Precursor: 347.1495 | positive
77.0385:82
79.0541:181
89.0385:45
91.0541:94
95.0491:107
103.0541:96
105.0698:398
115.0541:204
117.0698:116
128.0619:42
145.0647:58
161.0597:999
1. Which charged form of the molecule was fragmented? [M+H]+
2. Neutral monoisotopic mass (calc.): 346.1430
3. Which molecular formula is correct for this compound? C20H18N4O2
4. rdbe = 14
5. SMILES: c1ccccc1CCc1nnnn1Cc1cc(=O)oc2cc(C)ccc12
6. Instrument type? Orbitrap ID-X, MSn scans merged into one pseudo-MS2
7. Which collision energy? stepped or merged NCE 20/30/40/60
